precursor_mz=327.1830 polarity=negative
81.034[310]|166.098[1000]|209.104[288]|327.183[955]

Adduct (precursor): [M-H]-. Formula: C18H24N4O2. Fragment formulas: 209.104 C9H13N4O2-, 166.098 C8H12N3O-. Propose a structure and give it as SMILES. Cc1cccc(CCNC(=O)Nc2cnn(CC3CCCO3)c2)c1. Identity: 1-[2-(3-methylphenyl)ethyl]-3-{1-[(oxolan-2-yl)methyl]-1H-pyrazol-4-yl}urea. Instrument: Bruker timsTOF Pro 2. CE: 20/40/60 eV combined. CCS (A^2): 190.3.
